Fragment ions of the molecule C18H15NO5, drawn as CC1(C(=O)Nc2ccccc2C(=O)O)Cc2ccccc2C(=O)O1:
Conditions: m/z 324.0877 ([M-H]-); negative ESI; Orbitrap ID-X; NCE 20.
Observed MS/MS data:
strong (>30%): 324.0868
medium (5-30%): 136.0397 236.1071
weak (<5%): 161.0600 280.0969
